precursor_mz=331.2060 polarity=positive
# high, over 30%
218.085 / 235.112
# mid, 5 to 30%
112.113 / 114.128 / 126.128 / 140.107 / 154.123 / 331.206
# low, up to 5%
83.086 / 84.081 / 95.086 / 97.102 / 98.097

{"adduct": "[M+H]+", "neutral_mass": "330.1977", "candidate_formulas": "C16H28ClFN4 (+0.2 ppm), C16H30N2O3S (+3.1 ppm), C13H26N6O4 (-8.6 ppm); 23 CHNOPSFCl formulas within 10 ppm", "formula": "C16H30N2O3S", "groups": "amide; sulfonamide", "smiles": "CC1CCC(NS(=O)(=O)CC(=O)N2CCCC(C)CC2)CC1", "instrument": "Bruker timsTOF Pro 2", "collision_energy": "stepped 20/40/60 eV", "ccs": "182.3"}
